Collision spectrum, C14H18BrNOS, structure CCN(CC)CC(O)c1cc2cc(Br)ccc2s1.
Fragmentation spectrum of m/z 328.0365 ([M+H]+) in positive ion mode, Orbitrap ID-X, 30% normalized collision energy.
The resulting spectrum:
72.081 = 6
86.096 = 19
160.034 = 15
238.953 = 16
280.987 = 13
281.995 = 3
310.026 = 100
